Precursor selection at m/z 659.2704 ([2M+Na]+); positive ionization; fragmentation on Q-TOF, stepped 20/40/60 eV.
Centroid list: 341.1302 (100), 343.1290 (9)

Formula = C17H22N2O2S
